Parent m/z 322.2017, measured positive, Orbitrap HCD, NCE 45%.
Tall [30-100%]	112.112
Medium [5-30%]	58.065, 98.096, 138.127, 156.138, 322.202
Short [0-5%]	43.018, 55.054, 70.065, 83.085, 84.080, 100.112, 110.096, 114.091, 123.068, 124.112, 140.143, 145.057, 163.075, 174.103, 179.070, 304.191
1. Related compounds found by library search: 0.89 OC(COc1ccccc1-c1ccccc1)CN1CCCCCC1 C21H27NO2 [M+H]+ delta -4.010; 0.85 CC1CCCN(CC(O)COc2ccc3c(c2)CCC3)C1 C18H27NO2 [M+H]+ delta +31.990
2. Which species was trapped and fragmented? [M+H]+
3. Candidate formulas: C11H27N7O2S (-0.8 ppm), C18H27NO4 (+1.3 ppm), C15H28FNO5 (-2.3 ppm), C11H24F5N5 (-2.4 ppm), C12H28N5O3P (+4.5 ppm); 9 CHNOPSFCl formulas within 5 ppm
4. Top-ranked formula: C18H27NO4
5. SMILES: C(C)(=O)c1ccc(OCC(O)CN2CCCCCC2)c(OC)c1
